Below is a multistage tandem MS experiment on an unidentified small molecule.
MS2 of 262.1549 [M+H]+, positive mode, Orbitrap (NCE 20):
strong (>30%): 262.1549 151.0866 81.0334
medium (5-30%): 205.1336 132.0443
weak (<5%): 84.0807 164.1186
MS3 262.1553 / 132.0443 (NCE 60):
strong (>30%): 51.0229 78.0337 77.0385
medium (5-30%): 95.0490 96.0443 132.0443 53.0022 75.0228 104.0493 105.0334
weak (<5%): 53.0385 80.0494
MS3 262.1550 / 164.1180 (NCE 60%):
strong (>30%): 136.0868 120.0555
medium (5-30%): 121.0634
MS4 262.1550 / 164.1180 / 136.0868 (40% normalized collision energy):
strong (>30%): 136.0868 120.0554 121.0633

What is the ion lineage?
C14H20N3O2+, minus C6H14N2O gives C8H6NO+
C14H20N3O2+, minus C5H6O2 gives C9H14N3+, minus C2H4 gives C7H10N3+
1. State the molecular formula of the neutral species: C14H19N3O2
2. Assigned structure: CCn1nc(C)c(C(=O)N(C)Cc2ccoc2)c1C
